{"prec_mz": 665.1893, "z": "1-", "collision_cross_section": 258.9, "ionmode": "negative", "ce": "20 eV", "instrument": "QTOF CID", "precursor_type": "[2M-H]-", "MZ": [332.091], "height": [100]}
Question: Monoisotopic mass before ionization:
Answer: 333.0988
Question: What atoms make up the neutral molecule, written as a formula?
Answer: C15H15F4NO3
Question: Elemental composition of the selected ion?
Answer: C30H29F8N2O6-
Question: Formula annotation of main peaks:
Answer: 332.091 C15H14F4NO3-
